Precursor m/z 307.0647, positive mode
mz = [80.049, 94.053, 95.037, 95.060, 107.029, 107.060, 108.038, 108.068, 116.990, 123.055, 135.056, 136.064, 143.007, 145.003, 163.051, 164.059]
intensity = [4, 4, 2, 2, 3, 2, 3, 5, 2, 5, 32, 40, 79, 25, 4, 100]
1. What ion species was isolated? [M+H]+
2. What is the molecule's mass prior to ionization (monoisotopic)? 306.0571
3. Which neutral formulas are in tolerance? C15H12ClFN2O2 (+0.9 ppm), C14H12FN2O3P (+1.5 ppm), C10H18ClF2O4P (-8.2 ppm); 71 CHNOPSFCl formulas within 10 ppm
4. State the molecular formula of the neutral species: C15H12ClFN2O2
5. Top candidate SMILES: N(Cc1ccc(F)c(Cl)c1)c1ccc2c(c1)OCC(=O)N2
6. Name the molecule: 7-{[(3-chloro-4-fluorophenyl)methyl]amino}-3,4-dihydro-2H-1,4-benzoxazin-3-one
7. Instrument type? Bruker timsTOF Pro 2
8. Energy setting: 40 eV
9. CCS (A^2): 172.1
